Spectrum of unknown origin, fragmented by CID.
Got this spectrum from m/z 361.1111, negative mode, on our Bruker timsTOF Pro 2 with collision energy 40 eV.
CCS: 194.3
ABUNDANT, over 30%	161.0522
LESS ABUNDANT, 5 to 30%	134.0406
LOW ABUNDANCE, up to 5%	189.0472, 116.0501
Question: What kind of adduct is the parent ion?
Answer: [M-H]-
Question: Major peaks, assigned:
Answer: 161.0522 C9H6FN2-; 116.0501 C8H6N-
Question: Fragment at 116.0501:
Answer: C8H6N-
Question: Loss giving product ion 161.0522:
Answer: C11H8N2O2
Question: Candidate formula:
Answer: C20H15FN4O2
Question: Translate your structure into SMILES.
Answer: N#Cc1ccc(CCNC(=O)C(=O)Nc2cnc3c(F)cccc3c2)cc1
Question: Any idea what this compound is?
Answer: N'-[2-(4-cyanophenyl)ethyl]-N-(8-fluoroquinolin-3-yl)ethanediamide
